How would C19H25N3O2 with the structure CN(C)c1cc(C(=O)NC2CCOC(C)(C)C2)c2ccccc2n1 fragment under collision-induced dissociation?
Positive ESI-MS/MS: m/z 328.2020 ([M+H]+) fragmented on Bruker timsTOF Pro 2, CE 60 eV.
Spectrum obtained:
128.050,47
130.066,31
171.092,26
172.063,100
172.100,41
173.071,88
201.090,32
216.114,69
CCS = 190.3
